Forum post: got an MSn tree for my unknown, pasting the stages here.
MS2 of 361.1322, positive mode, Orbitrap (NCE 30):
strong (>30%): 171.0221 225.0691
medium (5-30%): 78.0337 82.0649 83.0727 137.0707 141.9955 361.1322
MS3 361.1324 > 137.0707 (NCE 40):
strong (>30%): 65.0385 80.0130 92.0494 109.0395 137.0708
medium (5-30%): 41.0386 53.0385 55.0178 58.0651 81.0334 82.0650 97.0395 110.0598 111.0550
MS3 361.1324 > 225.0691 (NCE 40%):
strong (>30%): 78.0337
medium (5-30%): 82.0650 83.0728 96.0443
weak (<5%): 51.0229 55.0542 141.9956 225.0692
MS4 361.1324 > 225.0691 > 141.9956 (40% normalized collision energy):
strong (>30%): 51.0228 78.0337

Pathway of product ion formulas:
C17H21N4O3S+ -(C10H12N2O2S)-> C7H9N2O+
C17H21N4O3S+ -(C7H8N2O)-> C10H13N2O2S+ -(C5H9N)-> C5H4NO2S+
Q: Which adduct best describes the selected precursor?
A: [M+H]+
Q: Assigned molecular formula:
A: C17H20N4O3S
Q: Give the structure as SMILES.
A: O=S(=O)(c1cccnc1)N1CCC(COc2ccc(C3CC3)nn2)C1
